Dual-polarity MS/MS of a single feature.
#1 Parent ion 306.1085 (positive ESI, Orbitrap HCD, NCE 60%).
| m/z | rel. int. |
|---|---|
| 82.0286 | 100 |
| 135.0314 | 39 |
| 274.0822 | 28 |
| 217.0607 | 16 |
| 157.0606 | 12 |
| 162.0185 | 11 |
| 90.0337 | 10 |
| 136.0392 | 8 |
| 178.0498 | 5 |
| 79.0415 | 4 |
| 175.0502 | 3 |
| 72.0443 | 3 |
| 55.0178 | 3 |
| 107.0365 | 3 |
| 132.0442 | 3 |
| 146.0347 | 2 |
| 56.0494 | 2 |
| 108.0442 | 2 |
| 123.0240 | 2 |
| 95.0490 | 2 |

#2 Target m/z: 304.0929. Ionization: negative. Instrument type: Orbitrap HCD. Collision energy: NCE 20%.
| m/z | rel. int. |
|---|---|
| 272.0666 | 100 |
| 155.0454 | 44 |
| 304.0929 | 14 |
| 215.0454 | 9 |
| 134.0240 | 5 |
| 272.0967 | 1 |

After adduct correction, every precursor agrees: 305.1012 from 306.1085 as [M+H]+, 305.1002 from 304.0929 as [M-H]-.
FORMULA	C14H15N3O5
FRAGMENTS	from the [M+H]+ precursor, 274.0822 C13H12N3O4+; 217.0607 C11H9N2O3+; 157.0606 C6H9N2O3+; 135.0314 C7H5NO2+; 90.0337 C6H4N+
SMILES	COC(=O)Nc1cccc(Oc2cc(=O)n(C)c(=O)n2C)c1
